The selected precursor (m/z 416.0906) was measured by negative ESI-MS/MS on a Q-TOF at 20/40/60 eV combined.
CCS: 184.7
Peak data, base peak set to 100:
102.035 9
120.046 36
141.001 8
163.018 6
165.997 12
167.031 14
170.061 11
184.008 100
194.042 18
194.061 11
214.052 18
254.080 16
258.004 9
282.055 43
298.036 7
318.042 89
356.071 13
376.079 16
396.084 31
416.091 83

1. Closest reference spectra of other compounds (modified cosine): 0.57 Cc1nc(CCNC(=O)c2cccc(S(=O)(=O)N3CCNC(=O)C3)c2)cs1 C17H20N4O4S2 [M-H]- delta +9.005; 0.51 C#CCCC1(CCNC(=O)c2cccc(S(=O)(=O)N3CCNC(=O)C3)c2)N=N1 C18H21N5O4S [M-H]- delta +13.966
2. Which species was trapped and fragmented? [M-H]-
3. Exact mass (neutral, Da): 417.0970
4. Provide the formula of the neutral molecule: C17H18F3N3O4S
5. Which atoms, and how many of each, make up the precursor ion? C17H17F3N3O4S-
6. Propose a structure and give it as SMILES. C#CCC(CC(F)(F)F)NC(=O)c1cccc(S(=O)(=O)N2CCNC(=O)C2)c1
7. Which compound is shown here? 3-[(3-oxopiperazin-1-yl)sulfonyl]-N-(1,1,1-trifluorohex-5-yn-3-yl)benzamide
